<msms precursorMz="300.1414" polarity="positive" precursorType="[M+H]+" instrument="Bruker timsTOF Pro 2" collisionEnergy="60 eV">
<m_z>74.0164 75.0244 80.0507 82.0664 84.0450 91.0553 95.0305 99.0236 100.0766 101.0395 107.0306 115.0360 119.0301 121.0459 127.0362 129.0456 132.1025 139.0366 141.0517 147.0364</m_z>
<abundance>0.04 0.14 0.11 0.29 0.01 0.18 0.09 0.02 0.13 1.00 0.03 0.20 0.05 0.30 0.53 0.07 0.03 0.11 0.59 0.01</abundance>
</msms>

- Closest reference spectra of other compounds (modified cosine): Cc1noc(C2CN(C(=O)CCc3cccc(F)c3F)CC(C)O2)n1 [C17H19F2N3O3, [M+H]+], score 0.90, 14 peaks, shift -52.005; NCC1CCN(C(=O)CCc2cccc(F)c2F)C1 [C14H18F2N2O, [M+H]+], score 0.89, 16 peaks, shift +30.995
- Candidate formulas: C10H17N7O4 (-0.3 ppm), C15H19F2NO3 (+2.8 ppm), C10H20ClF2N5O (+5.6 ppm), C10H17F4N5O (-9.4 ppm); 27 CHNOPSFCl formulas within 10 ppm
- Deduce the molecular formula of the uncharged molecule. C15H19F2NO3
- Main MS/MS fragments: 141.0517 C8H7F2+, 127.0362 C7H5F2+, 115.0360 C6H5F2+, 100.0766 C5H10NO+, 82.0664 C5H8N+
- Present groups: amide; alcohol; methoxy; benzene ring; pyrrolidine; aryl fluoride
- Known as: 3-(2,3-difluorophenyl)-1-[(2S,4R)-2-(hydroxymethyl)-4-methoxypyrrolidin-1-yl]propan-1-one
- In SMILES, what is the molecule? COC1CC(CO)N(C(=O)CCc2cccc(F)c2F)C1
